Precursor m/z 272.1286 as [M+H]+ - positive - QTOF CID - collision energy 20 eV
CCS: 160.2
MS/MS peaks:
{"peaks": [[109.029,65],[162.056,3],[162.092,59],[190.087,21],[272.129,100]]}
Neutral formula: C16H17NO3. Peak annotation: 190.087 C11H12NO2+, 162.092 C10H12NO+, 162.056 C9H8NO2+, 109.029 C6H5O2+. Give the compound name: 6-methoxy-1-(3-methylfuran-2-carbonyl)-1,2,3,4-tetrahydroquinoline. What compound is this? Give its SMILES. COc1ccc2c(c1)CCCN2C(=O)c1occc1C.
